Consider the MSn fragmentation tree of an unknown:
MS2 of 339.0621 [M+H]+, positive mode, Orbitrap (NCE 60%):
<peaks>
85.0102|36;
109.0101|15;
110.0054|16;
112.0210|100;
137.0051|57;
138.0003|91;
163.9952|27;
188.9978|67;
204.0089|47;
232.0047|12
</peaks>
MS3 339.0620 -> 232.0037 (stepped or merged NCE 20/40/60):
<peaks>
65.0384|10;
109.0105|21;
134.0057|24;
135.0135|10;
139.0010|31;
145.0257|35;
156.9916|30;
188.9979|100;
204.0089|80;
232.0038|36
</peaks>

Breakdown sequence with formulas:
C12H14F3N2O4S+ -(C3H9NO3)-> C9H5F3NOS+
{"formula": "C12H13F3N2O4S", "smiles": "CCOC(=O)C1C(c2cccs2)NC(=O)NC1(O)C(F)(F)F"}
